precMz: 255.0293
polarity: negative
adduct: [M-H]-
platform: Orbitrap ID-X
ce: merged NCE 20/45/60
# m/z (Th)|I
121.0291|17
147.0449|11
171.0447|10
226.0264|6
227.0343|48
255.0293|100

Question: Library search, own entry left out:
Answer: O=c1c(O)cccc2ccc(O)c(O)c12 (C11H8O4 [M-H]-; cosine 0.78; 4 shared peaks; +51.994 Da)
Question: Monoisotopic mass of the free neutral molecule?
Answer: 256.0372
Question: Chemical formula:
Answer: C14H8O5
Question: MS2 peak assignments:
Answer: 227.0343 C13H7O4-, 226.0264 C13H6O4-, 121.0291 C7H5O2-
Question: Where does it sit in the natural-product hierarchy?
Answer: Polyketides / Polycyclic aromatic polyketides / Anthraquinones and anthrones
Question: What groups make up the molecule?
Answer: ketone; phenol; benzene ring
Question: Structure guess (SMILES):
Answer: O=C1c2ccccc2C(=O)c2c(O)c(O)cc(O)c21
Question: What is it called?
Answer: Purpurin
Question: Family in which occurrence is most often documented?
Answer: Rubiaceae
